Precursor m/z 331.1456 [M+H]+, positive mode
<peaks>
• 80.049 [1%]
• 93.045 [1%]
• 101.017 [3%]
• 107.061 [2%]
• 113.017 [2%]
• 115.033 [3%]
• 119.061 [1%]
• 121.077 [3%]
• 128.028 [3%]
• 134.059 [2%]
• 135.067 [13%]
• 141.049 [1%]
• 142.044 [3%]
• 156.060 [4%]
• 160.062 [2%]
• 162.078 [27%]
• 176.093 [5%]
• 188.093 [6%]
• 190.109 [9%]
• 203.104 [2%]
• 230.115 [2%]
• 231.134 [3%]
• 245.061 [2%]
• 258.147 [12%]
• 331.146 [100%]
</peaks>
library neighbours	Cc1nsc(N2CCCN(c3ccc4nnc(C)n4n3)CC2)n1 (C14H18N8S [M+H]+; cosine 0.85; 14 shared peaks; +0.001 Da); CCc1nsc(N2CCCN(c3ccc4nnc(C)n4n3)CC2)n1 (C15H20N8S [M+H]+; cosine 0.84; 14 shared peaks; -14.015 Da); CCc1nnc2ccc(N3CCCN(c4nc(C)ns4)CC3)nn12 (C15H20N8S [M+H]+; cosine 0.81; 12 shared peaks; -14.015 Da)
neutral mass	330.1375
formula	C14H18N8S
fragments	190.109 C9H12N5+; 162.078 C7H8N5+; 135.067 C6H7N4+
smiles	Cc1nsc(N2CCCN(c3ccc4nc(C)nn4n3)CC2)n1
instrument	Bruker timsTOF Pro 2
collision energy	stepped 20/40/60 eV
ccs	169.8
